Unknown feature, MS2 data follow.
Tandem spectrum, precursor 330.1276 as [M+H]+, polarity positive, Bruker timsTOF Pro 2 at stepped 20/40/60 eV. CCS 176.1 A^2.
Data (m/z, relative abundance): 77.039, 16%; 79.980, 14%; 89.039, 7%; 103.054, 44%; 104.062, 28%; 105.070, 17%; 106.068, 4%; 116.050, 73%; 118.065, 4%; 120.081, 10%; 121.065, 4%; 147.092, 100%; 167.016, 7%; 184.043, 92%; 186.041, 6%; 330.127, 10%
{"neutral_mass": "329.1198", "fragments": "184.043 C8H10NO2S+; 147.092 C9H11N2+; 116.050 C8H6N+; 104.062 C8H8+; 103.054 C8H7+", "formula": "C17H19N3O2S", "smiles": "CC(c1cccc(S(N)(=O)=O)c1)N(C)Cc1ccccc1C#N"}
